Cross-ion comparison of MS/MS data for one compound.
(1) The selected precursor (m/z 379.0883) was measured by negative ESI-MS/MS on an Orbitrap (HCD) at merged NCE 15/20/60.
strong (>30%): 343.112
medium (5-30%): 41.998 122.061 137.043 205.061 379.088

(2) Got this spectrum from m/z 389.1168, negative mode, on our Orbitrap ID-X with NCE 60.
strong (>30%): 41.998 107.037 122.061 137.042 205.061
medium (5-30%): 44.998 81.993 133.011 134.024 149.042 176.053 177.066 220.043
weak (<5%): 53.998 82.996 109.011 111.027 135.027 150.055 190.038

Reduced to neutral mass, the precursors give 344.1189 from 379.0883 as [M+Cl]-, 344.1186 from 389.1168 as [M+HCOO]-.
1. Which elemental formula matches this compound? C18H20N2O3S
2. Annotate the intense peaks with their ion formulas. from the [M+HCOO]- precursor, 205.061 C10H9N2O3-; 137.042 C8H9S-; 122.061 C7H8NO-; 107.037 C6H5NO-; 41.998 CNO-
3. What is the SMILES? COc1cccc(NC(=O)CNC(=O)c2cc3c(s2)CCCC3)c1
